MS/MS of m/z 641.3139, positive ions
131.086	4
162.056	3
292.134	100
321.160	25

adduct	[2M+H]+
formula	C20H20N2O2
rdbe	12
smiles	C1NC(=O)c2ccccc2C1C(=O)N1CCCc2ccccc2C1
name	4-(2,3,4,5-tetrahydro-1H-2-benzazepine-2-carbonyl)-1,2,3,4-tetrahydroisoquinolin-1-one
instrument	Bruker timsTOF Pro 2
collision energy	40 eV
ccs	243.3
